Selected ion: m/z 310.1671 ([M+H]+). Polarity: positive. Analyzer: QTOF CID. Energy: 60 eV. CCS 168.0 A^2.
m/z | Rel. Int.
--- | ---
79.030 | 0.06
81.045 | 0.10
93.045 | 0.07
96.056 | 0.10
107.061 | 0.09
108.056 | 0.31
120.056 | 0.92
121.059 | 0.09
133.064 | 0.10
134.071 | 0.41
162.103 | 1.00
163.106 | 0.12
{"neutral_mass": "309.1590", "formula": "C17H19N5O", "smiles": "C1CC(CN(C)c2nc3ccccc3o2)N(c2cccnn2)C1"}
